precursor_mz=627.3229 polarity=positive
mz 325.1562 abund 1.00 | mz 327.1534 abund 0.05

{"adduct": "[2M+Na]+", "formula": "C14H26N2O3S", "rdbe": "3", "instrument": "Bruker timsTOF Pro 2", "collision_energy": "40 eV", "ccs": "249.7"}
